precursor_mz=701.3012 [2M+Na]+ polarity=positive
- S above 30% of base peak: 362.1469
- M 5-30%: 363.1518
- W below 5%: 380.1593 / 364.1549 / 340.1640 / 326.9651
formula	C17H20F3N3O
instrument	Bruker timsTOF Pro 2
collision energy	20/40/60 eV combined
ccs	235.9
